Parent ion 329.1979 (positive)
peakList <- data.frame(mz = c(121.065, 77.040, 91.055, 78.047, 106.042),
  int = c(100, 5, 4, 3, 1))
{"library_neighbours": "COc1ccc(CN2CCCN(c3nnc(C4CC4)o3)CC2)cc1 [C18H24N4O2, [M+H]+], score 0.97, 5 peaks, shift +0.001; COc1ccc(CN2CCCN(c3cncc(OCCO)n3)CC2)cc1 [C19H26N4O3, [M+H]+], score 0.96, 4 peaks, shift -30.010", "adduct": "[M+H]+", "neutral_mass": "328.1899", "formula": "C18H24N4O2", "fragments": "121.065 C8H9O+, 91.055 C7H7+, 78.047 C6H6+, 77.040 C6H5+", "smiles": "COc1ccc(CN2CCCN(c3nc(C4CC4)no3)CC2)cc1", "instrument": "Bruker timsTOF Pro 2", "collision_energy": "stepped 20/40/60 eV", "ccs": "178.1"}
